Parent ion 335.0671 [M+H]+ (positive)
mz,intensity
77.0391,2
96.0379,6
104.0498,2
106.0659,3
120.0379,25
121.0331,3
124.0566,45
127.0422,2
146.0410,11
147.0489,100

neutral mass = 334.0588
formula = C16H12F2N2O2S
smiles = Cc1ccc(NS(=O)(=O)c2cnc3ccc(F)cc3c2)c(F)c1
name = 6-fluoro-N-(2-fluoro-4-methylphenyl)quinoline-3-sulfonamide
instrument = Bruker timsTOF Pro 2
collision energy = 60 eV
ccs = 171.8
